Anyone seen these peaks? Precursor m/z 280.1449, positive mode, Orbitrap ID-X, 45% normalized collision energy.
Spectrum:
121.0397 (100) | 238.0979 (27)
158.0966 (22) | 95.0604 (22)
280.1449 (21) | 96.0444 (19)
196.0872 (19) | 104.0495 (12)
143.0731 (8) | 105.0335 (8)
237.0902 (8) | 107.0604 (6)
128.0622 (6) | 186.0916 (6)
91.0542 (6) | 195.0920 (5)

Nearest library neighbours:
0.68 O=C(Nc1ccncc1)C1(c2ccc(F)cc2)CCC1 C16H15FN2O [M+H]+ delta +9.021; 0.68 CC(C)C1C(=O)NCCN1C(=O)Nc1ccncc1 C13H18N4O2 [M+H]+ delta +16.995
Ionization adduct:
[M+H]+
Neutral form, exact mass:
279.1372
Empirical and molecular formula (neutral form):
C17H17N3O
Note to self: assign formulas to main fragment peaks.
238.0979 C14H12N3O+, 237.0902 C14H11N3O+, 186.0916 C12H12NO+, 121.0397 C6H5N2O+, 107.0604 C6H7N2+, 95.0604 C5H7N2+
Which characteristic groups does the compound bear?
benzene ring; pyridine; pyrazole
Q: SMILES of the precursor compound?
CCCc1c(-c2ccccc2)[nH]n(-c2ccccn2)c1=O
